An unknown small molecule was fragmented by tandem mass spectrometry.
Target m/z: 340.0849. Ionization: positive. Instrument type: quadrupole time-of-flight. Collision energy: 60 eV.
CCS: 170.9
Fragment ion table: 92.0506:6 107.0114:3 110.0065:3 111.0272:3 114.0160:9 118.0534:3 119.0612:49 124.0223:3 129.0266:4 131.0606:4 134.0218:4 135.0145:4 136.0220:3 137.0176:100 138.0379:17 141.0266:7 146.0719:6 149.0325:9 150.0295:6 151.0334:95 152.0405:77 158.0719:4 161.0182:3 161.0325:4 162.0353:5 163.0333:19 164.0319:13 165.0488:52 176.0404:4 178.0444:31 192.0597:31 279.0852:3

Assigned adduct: [M+H]+. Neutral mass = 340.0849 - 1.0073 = 339.0776 Da.
10 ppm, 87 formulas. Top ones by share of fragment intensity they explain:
C11H13F4N5OS -0.2 ppm, 100%
C13H11F2N5O4 -0.8 ppm, 100%
C14H12F3N5S +3.2 ppm, 100%
C16H13N5O2S -4.0 ppm, 100%
Tie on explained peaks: C14H12F3N5S vs C13H11F2N5O4. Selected C14H12F3N5S at +3.2 ppm, RDBE 10.
Formulas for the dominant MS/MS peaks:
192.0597 C9H10N3S+, loss of C5H3F3N2
178.0444 C8H8N3S+, loss of C6H5F3N2
165.0488 C8H9N2S+, loss of C6H4F3N3
163.0333 C8H7N2S+, loss of C6H6F3N3
151.0334 C7H7N2S+, loss of C7H6F3N3
149.0325 C5H4F3N2+, loss of C9H9N3S
141.0266 C6H3F2N2+, loss of C8H10FN3S
129.0266 C5H3F2N2+, loss of C9H10FN3S
114.0160 C5H2F2N+, loss of C9H11FN4S
Annotation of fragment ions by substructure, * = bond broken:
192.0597 *CNc1ncnc2sc(C)c(C)c12
178.0444 *Nc1ncnc2sc(C)c(C)c12
165.0488 *c1ncnc2sc(C)c(C)c12
163.0333 *c1ncnc2sc(C)c(C)c12
Solution: 5,6-dimethyl-N-{[4-(trifluoromethyl)pyrimidin-2-yl]methyl}thieno[2,3-d]pyrimidin-4-amine (C14H12F3N5S), SMILES Cc1sc2ncnc(NCc3nccc(C(F)(F)F)n3)c2c1C.
